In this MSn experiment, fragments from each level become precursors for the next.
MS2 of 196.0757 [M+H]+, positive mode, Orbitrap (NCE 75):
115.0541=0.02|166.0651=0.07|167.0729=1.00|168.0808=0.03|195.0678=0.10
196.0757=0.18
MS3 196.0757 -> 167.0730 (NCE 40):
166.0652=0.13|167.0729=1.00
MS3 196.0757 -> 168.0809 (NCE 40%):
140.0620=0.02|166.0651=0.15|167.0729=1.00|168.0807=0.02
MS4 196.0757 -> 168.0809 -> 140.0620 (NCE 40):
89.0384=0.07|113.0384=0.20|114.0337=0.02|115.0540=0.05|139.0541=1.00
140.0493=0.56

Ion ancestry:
C13H10NO+ -(CHO)-> C12H9N+
C13H10NO+ -(CO)-> C12H10N+ -(CH2N)-> C11H8+
Q: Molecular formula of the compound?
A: C13H9NO
Q: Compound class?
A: Organoheterocyclic compounds > Quinolines and derivatives
Q: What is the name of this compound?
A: acridone
Q: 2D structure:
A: O=c1c2ccccc2[nH]c2ccccc12
Q: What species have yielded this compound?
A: Thamnosma montana
